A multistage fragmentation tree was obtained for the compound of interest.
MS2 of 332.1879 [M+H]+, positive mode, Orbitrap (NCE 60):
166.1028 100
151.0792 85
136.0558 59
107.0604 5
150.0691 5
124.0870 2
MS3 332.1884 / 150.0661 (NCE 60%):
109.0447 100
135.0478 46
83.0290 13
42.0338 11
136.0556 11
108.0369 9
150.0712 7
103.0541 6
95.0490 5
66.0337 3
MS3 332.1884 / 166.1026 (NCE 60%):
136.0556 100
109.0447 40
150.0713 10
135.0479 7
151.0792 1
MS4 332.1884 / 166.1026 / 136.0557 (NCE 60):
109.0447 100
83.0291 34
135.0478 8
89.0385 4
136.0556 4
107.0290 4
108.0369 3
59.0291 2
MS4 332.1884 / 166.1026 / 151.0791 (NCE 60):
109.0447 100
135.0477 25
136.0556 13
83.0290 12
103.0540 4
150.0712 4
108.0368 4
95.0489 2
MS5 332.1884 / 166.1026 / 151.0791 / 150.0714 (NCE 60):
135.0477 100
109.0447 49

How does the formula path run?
C17H23FN5O+, minus C10H15FN2 gives C7H8N3O+
C17H23FN5O+, minus C7H10N4O gives C10H13FN+, minus C2H6 gives C8H7FN+
C17H23FN5O+, minus C7H10N4O gives C10H13FN+, minus CH3 gives C9H10FN+, minus H gives C9H9FN+
Question: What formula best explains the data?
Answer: C17H22FN5O
Question: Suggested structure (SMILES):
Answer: N(C)(C)c1ccc(F)cc1C(C)NC(=O)NCc1ccnc(C)n1
